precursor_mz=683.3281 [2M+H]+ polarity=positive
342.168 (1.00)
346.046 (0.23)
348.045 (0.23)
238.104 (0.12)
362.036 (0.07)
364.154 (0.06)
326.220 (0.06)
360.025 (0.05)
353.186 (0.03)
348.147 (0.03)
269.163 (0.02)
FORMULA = C16H19N7O2
FRAGMENTS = 342.168 C16H20N7O2+; 238.104 C8H12N7O2+
SMILES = Cc1nc(Cn2nnc(NC(=O)NC(C)c3ccccc3)c2C)no1
NAME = 3-{5-methyl-1-[(5-methyl-1,2,4-oxadiazol-3-yl)methyl]-1H-1,2,3-triazol-4-yl}-1-(1-phenylethyl)urea
INSTRUMENT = Bruker timsTOF Pro 2
COLLISION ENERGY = 20 eV
CCS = 245.4
